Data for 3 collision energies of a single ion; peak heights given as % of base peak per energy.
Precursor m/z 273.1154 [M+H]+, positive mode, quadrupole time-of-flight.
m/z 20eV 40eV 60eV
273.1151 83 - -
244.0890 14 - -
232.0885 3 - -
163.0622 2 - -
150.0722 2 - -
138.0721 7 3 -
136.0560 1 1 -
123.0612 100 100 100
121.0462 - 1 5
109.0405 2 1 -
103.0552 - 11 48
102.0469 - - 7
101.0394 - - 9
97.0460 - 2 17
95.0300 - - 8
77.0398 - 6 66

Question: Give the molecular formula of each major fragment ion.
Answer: 123.0612 C8H8F+; 97.0460 C6H6F+
Question: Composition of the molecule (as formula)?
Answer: C14H13FN4O
Question: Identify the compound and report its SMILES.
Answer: c12c(C)noc1ncnc2NCc1ccc(F)c(C)c1
Question: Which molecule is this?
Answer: N-[(4-fluoro-3-methylphenyl)methyl]-3-methyl-[1,2]oxazolo[5,4-d]pyrimidin-4-amine
